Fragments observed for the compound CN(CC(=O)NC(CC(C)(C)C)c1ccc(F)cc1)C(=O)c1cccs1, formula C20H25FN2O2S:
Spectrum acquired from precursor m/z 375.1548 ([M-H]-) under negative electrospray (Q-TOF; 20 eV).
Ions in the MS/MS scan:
strong (>30%): 291.152 [C16H20FN2O2-]
medium (5-30%): 375.155 [C20H24FN2O2S-] 276.128 [C15H17FN2O2-] 82.996 [C4H3S-]
weak (<5%): 154.033 [C7H8NOS-]
